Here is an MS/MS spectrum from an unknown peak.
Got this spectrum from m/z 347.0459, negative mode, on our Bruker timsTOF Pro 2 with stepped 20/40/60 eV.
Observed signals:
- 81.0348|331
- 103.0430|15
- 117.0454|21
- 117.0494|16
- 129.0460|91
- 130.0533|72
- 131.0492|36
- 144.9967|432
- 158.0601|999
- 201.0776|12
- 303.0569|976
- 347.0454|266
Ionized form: [M-H]-. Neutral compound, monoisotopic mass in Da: 348.0528. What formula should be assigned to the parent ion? C14H11N4O5S-. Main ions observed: 303.0569 C13H11N4O3S-, 144.9967 C5H5O3S-, 81.0348 C5H5O-. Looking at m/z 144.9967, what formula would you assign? C5H5O3S-. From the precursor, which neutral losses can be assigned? CO2 (carbon dioxide) to 303.0569. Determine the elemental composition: C14H12N4O5S. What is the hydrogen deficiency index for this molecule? 11. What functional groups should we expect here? carboxylic acid, aniline nitrogen, sulfonamide, benzene ring, furan. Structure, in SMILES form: Cc1oc(C(=O)O)cc1S(=O)(=O)Nc1ccc(-c2nnc[nH]2)cc1.
